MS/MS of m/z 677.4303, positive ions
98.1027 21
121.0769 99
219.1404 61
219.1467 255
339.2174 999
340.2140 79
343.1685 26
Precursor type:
[2M+H]+
MolecularFormula:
C20H26N4O
Assigned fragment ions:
339.2174 C20H27N4O+; 121.0769 C7H9N2+
Detected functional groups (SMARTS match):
urea, benzene ring, piperidine, pyrazole
Annotation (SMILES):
CC1(c2ccccc2)CCCN(C(=O)NC2CCCc3cn[nH]c32)C1
Annotated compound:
3-methyl-3-phenyl-N-(4,5,6,7-tetrahydro-1H-indazol-7-yl)piperidine-1-carboxamide
MS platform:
Bruker timsTOF Pro 2
CE:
40 eV
Collision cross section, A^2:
254.2
